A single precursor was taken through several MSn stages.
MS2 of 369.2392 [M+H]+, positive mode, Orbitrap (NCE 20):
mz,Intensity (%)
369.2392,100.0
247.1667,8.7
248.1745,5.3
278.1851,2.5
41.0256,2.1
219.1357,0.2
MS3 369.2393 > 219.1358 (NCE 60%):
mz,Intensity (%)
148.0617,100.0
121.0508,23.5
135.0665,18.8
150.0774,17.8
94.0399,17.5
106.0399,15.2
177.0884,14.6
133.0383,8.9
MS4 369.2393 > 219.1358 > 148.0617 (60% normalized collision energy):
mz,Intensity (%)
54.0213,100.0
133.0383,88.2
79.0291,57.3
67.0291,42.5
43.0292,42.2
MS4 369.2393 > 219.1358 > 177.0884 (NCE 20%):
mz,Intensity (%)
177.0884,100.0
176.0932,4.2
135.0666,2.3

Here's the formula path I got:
C20H29N6O+ -(C10H14O)-> C10H15N6+ -(C3H6)-> C7H9N6+
Question: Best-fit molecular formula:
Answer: C20H28N6O
Question: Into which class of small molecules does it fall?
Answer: Imidazopyrimidines / Purines and purine derivatives
Question: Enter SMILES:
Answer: CCC(CO)Nc1nc(N(C)Cc2ccccc2)c2ncn(C(C)C)c2n1
Question: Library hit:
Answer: Aftin-4
